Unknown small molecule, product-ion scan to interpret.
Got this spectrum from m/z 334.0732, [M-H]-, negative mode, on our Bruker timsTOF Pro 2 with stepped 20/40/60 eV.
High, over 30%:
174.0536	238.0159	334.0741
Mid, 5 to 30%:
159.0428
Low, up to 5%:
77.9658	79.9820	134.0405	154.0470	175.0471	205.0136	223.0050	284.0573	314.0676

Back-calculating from [M-H]-, 334.0732 + 1.0073 yields a neutral mass of 335.0805 Da.
For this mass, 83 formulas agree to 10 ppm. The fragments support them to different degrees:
C14H16F3NO3S +0.5 ppm, 100%
C12H11ClFN9 -1.6 ppm, 100%
C9H14FN7O4S -2.2 ppm, 100%
C10H15FN5O5P +3.0 ppm, 100%
The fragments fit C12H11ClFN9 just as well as C14H16F3NO3S, but the true formula is C14H16F3NO3S (+0.5 ppm, RDBE 6).
Going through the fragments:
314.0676 C14H14F2NO3S-, loss of hydrogen fluoride (FH)
238.0159 C8H7F3NO2S-, loss of C6H8O
205.0136 C8H7F2O2S-, loss of C6H8FNO
159.0428 C8H6F3-, loss of C6H9NO3S
Substructure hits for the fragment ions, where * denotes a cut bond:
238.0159 *NS(=O)(=O)c1ccc(C)c(C(F)(F)F)c1
159.0428 *c1ccc(C)c(C(F)(F)F)c1
The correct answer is N-[(1S,4R)-4-(hydroxymethyl)cyclopent-2-en-1-yl]-4-methyl-3-(trifluoromethyl)benzene-1-sulfonamide, C14H16F3NO3S, SMILES C1=CC(NS(=O)(=O)c2ccc(C)c(C(F)(F)F)c2)CC1CO.
